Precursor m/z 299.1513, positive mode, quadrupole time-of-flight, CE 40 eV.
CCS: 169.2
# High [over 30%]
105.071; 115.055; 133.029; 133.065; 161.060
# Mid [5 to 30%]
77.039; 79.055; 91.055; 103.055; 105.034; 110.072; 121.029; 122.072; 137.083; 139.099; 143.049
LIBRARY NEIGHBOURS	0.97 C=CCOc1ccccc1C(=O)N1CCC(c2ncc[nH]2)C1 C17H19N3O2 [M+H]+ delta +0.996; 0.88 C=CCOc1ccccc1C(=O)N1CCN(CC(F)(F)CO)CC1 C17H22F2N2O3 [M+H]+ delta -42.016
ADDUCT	[M+H]+
FORMULA	C16H18N4O2
DIAGNOSTIC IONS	105.034 = benzoyl
GROUPS	amide, benzene ring, pyrrolidine
SMILES	C=CCOc1ccccc1C(=O)N1CCC(c2nnc[nH]2)C1
NAME	3-{1-[2-(prop-2-en-1-yloxy)benzoyl]pyrrolidin-3-yl}-4H-1,2,4-triazole
